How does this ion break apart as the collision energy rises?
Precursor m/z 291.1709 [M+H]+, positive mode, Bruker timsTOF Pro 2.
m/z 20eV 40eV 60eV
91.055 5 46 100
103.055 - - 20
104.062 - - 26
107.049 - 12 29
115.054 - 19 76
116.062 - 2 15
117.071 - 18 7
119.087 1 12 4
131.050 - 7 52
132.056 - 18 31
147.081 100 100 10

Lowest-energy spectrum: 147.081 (C10H11O+) on top. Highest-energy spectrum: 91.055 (C7H7+) on top.
Which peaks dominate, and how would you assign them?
147.081 C10H11O+, 132.056 C9H8O+, 131.050 C9H7O+, 119.087 C9H11+, 117.071 C9H9+, 116.062 C9H8+, 115.054 C9H7+, 107.049 C7H7O+
What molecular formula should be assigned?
C16H22N2O3
Structure, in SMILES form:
C(=CCN1CCOC(C)C1C(N)=O)c1ccccc1OC
Assigned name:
(2R,3S)-4-[3-(2-methoxyphenyl)prop-2-en-1-yl]-2-methylmorpholine-3-carboxamide
